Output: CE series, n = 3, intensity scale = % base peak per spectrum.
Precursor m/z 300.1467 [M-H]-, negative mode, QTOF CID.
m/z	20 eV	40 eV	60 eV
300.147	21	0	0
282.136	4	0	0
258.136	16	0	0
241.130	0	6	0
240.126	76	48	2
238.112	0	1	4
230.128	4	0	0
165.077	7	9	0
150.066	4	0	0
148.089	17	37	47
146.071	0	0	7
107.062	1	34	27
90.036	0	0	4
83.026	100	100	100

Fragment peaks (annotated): 258.136 C13H16N5O-, 240.126 C13H14N5-, 148.089 C8H10N3-, 107.062 C6H7N2-, 83.026 C3H3N2O-
What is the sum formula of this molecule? C15H19N5O2
Proposed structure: C1CCCC1(NC(=O)c1cc(C2CC2)[nH]n1)c1noc(C)n1
What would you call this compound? 5-cyclopropyl-N-[1-(5-methyl-1,2,4-oxadiazol-3-yl)cyclopentyl]-1H-pyrazole-3-carboxamide
